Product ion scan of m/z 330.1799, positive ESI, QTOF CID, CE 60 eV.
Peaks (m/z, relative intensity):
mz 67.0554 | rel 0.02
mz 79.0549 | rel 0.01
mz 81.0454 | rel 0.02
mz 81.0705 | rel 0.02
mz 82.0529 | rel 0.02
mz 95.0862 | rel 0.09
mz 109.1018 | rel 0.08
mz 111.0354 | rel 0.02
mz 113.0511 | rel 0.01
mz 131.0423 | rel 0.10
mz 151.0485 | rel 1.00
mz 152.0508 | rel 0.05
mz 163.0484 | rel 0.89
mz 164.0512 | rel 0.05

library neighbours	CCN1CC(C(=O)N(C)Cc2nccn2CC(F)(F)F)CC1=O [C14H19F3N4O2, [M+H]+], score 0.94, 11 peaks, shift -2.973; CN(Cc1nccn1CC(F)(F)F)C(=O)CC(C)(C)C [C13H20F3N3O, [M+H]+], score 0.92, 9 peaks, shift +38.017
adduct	[M+H]+
formula	C16H22F3N3O
precursor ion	C16H23F3N3O+
fragments	163.0484 C6H6F3N2+; 151.0485 C5H6F3N2+; 109.1018 C8H13+; 95.0862 C7H11+
smiles	CN(Cc1nccn1CC(F)(F)F)C(=O)CC1CC2CCC1C2
